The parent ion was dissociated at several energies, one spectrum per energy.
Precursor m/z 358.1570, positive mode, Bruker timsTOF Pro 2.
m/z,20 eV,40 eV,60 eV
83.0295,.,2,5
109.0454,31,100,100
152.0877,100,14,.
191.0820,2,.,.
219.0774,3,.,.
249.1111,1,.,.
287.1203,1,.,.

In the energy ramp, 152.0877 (C9H11FN+) starts as the base peak and 109.0454 (C7H6F+) ends as it.
{"adduct": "[M+H]+", "fragments": "152.0877 C9H11FN+; 109.0454 C7H6F+", "formula": "C19H20FN3O3", "smiles": "COc1ccc(OCc2noc(CN(C)Cc3ccc(F)cc3)n2)cc1", "name": "[(4-fluorophenyl)methyl]({3-[(4-methoxyphenoxy)methyl]-1,2,4-oxadiazol-5-yl}methyl)methylamine"}
